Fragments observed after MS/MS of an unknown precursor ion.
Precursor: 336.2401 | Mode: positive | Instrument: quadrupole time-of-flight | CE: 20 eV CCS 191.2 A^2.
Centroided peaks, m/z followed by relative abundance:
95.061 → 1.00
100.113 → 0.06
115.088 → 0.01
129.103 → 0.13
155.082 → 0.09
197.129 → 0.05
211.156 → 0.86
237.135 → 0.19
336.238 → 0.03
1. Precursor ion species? [M+H]+
2. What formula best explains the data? C17H29N5O2
3. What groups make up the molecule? amide; urea; pyrazole
4. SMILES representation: CCN(Cc1cnn(C)c1)C(=O)CCNC(=O)NC1CCCCC1
5. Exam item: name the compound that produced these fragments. 3-[(cyclohexylcarbamoyl)amino]-N-ethyl-N-[(1-methyl-1H-pyrazol-4-yl)methyl]propanamide
